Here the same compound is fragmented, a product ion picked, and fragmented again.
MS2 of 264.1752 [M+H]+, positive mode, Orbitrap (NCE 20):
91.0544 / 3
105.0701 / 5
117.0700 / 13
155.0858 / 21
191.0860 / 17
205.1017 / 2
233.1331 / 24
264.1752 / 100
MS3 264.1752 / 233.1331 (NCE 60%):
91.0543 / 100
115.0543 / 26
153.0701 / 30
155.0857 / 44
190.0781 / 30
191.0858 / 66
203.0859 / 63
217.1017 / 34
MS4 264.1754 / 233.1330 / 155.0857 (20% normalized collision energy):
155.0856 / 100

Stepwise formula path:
C19H22N+, minus CH5N gives C18H17+, minus C6H6 gives C12H11+
{"formula": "C19H21N", "smiles": "CNCCCC1c2ccccc2C=Cc2ccccc21", "name": "protriptyline"}
